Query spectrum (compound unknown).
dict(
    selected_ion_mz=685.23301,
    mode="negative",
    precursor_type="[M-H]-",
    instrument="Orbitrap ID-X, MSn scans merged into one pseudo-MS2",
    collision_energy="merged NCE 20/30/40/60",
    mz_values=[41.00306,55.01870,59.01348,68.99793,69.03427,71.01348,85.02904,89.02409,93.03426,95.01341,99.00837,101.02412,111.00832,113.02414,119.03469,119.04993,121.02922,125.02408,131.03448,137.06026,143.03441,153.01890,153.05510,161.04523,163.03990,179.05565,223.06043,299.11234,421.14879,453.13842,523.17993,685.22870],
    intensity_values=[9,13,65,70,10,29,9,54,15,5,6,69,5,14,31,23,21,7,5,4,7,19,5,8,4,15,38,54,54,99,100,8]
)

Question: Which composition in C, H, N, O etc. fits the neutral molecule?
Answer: C31H42O17
Question: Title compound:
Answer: Nuezhenide
Question: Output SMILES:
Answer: CC=C1C(OC2OC(CO)C(O)C(O)C2O)OC=C(C(=O)OC)C1CC(=O)OCC1OC(OCCc2ccc(O)cc2)C(O)C(O)C1O
